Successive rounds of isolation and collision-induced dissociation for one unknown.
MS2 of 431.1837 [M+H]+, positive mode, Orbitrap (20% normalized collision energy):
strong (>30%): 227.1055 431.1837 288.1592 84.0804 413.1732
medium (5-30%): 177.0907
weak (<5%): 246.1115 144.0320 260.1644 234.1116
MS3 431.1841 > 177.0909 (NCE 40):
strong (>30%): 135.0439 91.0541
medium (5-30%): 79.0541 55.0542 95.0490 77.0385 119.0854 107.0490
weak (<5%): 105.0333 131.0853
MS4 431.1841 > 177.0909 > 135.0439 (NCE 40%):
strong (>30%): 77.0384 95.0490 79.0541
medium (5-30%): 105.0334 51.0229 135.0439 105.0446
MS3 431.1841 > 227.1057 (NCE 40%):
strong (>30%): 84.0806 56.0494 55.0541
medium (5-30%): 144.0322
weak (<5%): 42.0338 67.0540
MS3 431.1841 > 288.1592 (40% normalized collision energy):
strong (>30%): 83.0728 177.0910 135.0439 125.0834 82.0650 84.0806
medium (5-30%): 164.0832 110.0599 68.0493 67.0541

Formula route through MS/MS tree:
C22H28ClN4O3+ -(C11H15ClN4O)-> C11H13O2+ -(C3H6)-> C8H7O2+
C22H28ClN4O3+ -(C12H12O3)-> C10H16ClN4+
C22H28ClN4O3+ -(C5H6ClN3)-> C17H22NO3+
Question: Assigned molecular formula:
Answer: C22H27ClN4O3
Question: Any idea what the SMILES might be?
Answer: CN(c1ncc(Cl)cn1)C1CCN(C(=O)COc2cccc3c2OC(C)(C)C3)CC1
